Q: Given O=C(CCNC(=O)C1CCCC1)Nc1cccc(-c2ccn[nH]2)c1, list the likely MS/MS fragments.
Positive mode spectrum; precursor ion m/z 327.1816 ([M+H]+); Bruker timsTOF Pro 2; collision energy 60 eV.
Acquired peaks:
Dominant: 69.070, 160.087. Intermediate: 133.077, 97.065, 143.061, 116.050, 106.065, 114.091, 92.050, 98.097, 81.070. Minor: 131.060, 119.061, 142.053, 89.038, 132.067, 79.055, 158.070, 72.045, 130.066.
